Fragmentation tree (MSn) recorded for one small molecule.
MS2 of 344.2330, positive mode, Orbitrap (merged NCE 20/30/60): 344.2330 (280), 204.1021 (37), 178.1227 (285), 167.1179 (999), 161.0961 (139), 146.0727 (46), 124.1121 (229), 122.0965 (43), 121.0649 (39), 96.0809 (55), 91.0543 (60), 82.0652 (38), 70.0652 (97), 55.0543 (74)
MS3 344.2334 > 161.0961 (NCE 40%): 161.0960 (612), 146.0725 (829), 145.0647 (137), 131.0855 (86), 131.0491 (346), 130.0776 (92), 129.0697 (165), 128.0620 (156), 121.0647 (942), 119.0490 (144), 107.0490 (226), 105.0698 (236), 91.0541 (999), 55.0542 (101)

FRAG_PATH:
C20H30N3O2+ -(C9H17N3O)-> C11H13O+
- The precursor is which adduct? [M+H]+
- Neutral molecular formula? C20H29N3O2
- What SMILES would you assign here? COc1ccc(C2CCN(C(=O)NC3CCN(C4CC4)CC3)C2)cc1
